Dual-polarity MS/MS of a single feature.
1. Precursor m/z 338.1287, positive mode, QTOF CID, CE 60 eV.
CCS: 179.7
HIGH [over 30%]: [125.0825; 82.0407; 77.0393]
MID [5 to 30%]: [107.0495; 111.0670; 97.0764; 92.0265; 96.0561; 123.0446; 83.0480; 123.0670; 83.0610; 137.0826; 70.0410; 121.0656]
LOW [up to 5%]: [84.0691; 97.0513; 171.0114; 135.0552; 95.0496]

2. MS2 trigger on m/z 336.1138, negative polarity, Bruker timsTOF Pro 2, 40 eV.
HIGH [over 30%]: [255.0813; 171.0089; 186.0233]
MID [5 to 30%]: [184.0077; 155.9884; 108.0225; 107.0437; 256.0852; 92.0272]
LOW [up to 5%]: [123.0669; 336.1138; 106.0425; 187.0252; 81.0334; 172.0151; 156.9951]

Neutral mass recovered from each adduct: 337.1214 from 338.1287 as [M+H]+; 337.1211 from 336.1138 as [M-H]-.
formula	C14H19N5O3S
fragments	from the [M+H]+ precursor, 125.0825 C5H9N4+; 111.0670 C4H7N4+; 107.0495 C7H7O+; 82.0407 C3H4N3+; 77.0393 C6H5+
smiles	COc1ccc(S(=O)(=O)N2CCN(Cc3nc[nH]n3)CC2)cc1
